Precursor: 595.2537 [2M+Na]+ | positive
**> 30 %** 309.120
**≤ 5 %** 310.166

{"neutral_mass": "286.1317", "formula": "C16H18N2O3", "fragments": "309.120 C16H18N2NaO3+", "instrument": "Bruker timsTOF Pro 2", "collision_energy": "20 eV", "ccs": "236.3"}
